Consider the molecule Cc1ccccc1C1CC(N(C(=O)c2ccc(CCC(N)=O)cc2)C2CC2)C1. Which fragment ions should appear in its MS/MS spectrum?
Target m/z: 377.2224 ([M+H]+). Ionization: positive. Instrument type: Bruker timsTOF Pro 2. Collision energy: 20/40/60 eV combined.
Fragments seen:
77.0400(2) C6H5+
91.0554(3) C7H7+
103.0553(10) C8H7+
105.0710(10) C8H9+
115.0555(4) C9H7+
117.0709(5) C9H9+
128.0630(2) C10H8+
129.0712(4) C10H9+
130.0782(9) C10H10+
131.0502(36) C9H7O+
145.1022(15) C11H13+
176.0713(100) C10H10NO2+
377.2229(15) C24H29N2O2+
Ion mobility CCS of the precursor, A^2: 202.6
